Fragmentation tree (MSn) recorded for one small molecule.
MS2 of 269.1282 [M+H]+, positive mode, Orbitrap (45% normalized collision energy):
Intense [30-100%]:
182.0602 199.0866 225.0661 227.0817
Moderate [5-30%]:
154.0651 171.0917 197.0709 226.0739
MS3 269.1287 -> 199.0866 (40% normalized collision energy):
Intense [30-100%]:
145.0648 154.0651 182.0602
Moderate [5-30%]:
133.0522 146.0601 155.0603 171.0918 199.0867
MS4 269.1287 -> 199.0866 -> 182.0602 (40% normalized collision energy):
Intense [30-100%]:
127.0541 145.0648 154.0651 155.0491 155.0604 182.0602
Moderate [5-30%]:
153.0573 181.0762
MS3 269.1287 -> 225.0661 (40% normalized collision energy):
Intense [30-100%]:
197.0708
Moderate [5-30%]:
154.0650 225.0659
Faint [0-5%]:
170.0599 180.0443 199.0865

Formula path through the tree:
C16H17N2O2+ -(C4H6O)-> C12H11N2O+ -(H3N)-> C12H8NO+
C16H17N2O2+ -(C3H8)-> C13H9N2O2+
1. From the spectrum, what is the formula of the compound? C16H16N2O2
2. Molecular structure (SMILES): CC(C)Oc1ccccc1-c1cnc2c(c1)CC(=O)N2
